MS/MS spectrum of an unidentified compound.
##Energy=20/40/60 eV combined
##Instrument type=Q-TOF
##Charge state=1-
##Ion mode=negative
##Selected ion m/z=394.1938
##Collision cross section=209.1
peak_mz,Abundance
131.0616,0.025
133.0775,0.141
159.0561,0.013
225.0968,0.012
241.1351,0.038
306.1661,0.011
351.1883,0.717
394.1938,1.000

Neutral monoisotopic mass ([M-H]-): 394.1938 + 1.0073 = 395.2011 Da
67 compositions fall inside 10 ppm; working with C23H26FN3O2 (+0.4 ppm; RDBE 12).
Annotated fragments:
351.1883 C22H24FN2O-, loss of isocyanic acid (CHNO)
241.1351 C15H17N2O-, loss of C8H8FNO
133.0775 C8H9N2-, loss of C15H16FNO2
In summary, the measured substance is NC(=O)N1CCc2ccc(NC(=O)C3(Cc4cccc(F)c4)CCCCC3)cc21, of composition C23H26FN3O2.
